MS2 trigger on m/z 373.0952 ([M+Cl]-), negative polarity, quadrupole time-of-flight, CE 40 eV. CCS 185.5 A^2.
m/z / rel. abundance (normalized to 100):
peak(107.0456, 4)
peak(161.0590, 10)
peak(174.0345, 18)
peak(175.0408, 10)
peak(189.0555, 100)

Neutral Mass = 338.1267
Formula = C19H18N2O4
Groups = amide; methoxy; benzene ring; pyridine
Smiles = c1c(CC(=O)NCCc2ccccn2)c2ccc(OC)cc2oc1=O
